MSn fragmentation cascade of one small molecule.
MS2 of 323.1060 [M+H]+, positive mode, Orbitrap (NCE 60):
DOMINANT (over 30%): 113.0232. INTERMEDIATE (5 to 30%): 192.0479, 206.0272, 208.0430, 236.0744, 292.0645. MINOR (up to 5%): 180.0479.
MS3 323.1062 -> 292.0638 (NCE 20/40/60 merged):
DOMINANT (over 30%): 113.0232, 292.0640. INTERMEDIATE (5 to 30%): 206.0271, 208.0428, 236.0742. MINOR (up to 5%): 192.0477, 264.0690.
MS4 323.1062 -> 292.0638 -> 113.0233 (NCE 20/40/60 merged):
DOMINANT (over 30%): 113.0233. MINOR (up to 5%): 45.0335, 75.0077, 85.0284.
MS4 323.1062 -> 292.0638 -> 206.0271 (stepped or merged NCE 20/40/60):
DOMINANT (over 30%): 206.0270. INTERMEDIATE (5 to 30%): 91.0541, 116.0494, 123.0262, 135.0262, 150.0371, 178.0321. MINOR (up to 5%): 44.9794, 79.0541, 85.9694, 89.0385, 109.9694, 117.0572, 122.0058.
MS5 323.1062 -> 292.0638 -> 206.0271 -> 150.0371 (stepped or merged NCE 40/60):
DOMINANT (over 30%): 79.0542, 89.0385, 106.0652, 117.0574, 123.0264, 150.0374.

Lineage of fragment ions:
C15H19N2O4S+ -(CH5N)-> C14H14NO4S+ -(C9H9NOS)-> C5H5O3+
C15H19N2O4S+ -(CH5N)-> C14H14NO4S+ -(C4H6O2)-> C10H8NO2S+ -(C2O2)-> C8H8NS+
{"formula": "C15H18N2O4S", "smiles": "C1CCc2sc(NC(=O)C3=COCCO3)c(C(=O)NC)c2C1"}
